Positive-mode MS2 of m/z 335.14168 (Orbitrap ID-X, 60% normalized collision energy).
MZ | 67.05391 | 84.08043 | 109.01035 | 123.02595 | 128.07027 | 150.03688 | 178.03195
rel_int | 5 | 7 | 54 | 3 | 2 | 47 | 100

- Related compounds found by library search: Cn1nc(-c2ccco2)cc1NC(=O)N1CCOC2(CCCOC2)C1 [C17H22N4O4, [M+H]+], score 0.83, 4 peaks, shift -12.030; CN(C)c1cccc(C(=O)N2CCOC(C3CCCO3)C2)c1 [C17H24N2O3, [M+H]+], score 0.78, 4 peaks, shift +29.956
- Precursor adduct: [M+H]+
- Formula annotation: C17H22N2O3S
- Structural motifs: ester, amide, piperidine, thiophene
- Predicted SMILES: CCOC(=O)C1CCN(C(=O)c2cc3sc(C)cc3n2C)CC1
